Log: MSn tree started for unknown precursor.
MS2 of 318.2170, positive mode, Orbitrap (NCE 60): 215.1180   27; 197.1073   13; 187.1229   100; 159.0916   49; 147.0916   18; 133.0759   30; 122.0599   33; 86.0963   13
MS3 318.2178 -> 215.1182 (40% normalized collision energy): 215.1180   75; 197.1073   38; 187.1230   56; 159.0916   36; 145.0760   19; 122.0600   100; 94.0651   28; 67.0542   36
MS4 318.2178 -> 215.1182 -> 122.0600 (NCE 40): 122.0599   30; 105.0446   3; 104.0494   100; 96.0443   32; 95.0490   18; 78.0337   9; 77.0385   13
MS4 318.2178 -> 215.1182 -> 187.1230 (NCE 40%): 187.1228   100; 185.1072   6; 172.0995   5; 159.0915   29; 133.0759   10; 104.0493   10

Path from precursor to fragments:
C18H28N3O2+ -(C5H13NO)-> C13H15N2O+ -(C6H7N)-> C7H8NO+
C18H28N3O2+ -(C5H13NO)-> C13H15N2O+ -(CO)-> C12H15N2+
ADDUCT: [M+H]+
FORMULA: C18H27N3O2
SMILES: CC(O)c1cccc(N2CCC(C(=O)N3CCCCC3)CC2)n1
